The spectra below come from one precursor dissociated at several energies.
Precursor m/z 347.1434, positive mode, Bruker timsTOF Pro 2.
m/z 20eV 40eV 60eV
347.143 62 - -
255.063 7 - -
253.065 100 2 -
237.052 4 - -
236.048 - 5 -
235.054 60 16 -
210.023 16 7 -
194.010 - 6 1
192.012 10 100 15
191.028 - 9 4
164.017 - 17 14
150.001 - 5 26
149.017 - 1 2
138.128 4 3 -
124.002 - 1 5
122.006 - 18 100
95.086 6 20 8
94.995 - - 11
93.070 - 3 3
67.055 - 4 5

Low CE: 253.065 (C11H13N2O3S+) most intense. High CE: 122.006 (C6H4NS+) most intense.
1. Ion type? [M+H]+
2. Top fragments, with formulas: 253.065 C11H13N2O3S+, 235.054 C11H11N2O2S+, 192.012 C9H6NO2S+, 164.017 C8H6NOS+, 150.001 C7H4NOS+, 122.006 C6H4NS+, 95.086 C7H11+
3. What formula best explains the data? C18H22N2O3S
4. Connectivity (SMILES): Cc1oc(-c2cccs2)nc1C(=O)N1CCOC2(CCCCC2)C1
